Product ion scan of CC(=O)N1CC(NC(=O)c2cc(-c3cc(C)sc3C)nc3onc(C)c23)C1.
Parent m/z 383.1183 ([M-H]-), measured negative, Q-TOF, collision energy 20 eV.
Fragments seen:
- STRONG [over 30%]: 383.1189 312.0813
- MEDIUM [5 to 30%]: 353.1084 285.0704 243.0601 202.0337
- WEAK [up to 5%]: 356.1085 216.0498
Ion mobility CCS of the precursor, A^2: 200.2
